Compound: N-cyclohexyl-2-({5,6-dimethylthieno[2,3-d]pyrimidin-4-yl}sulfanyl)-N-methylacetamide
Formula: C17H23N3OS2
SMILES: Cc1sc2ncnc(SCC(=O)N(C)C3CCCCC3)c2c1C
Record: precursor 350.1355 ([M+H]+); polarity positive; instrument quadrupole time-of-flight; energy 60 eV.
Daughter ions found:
136.022 8 | 148.011 3 | 161.017 2 C8H5N2S+ | 163.033 100 C8H7N2S+ | 165.032 6 | 168.990 5 | 209.021 23 C9H9N2S2+ | 211.018 3
Ion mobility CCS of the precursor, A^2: 185.2
